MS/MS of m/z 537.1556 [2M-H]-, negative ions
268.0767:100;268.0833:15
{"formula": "C13H16ClNO3", "instrument": "Bruker timsTOF Pro 2", "collision_energy": "20/40 eV combined", "ccs": "219.3"}
